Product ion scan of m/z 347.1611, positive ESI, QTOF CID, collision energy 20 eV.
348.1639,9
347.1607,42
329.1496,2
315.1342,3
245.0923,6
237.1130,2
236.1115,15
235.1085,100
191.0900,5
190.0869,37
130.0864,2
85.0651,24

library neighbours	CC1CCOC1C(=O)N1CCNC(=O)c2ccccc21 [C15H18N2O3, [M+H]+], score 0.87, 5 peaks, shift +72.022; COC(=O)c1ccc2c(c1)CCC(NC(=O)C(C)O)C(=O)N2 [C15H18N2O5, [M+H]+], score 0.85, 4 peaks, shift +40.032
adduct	[M+H]+
formula	C18H22N2O5
fragments	245.0923 C13H13N2O3+; 235.1085 C12H15N2O3+; 190.0869 C11H12NO2+; 85.0651 C5H9O+
groups	ester; amide; lactam; methoxy; benzene ring
smiles	COC(=O)c1ccc2c(c1)CCC(NC(=O)C1CCCCO1)C(=O)N2
